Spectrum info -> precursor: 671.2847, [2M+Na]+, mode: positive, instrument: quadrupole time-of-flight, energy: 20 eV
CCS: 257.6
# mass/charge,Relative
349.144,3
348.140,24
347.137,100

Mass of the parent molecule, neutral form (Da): 324.1474
Elemental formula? C19H20N2O3
